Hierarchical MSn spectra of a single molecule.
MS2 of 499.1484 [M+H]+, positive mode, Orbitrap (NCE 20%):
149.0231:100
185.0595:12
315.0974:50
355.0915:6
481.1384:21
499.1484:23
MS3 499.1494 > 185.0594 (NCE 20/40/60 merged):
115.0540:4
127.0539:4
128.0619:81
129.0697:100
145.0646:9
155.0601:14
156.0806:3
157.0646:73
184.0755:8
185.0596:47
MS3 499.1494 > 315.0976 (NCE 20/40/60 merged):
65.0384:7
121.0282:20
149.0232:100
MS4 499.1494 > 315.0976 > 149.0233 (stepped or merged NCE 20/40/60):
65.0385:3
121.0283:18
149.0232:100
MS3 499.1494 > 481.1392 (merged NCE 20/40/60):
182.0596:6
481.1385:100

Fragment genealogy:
C28H23N2O7+ -(C16H14N2O5)-> C12H9O2+
C28H23N2O7+ -(C12H8O2)-> C16H15N2O5+ -(C8H10N2O2)-> C8H5O3+
C28H23N2O7+ -(H2O)-> C28H21N2O6+
Formula: C28H22N2O7
Smiles: COc1cc(C=NNC(=O)COc2cccc3ccccc23)ccc1OC(=O)c1ccc2c(c1)OCO2
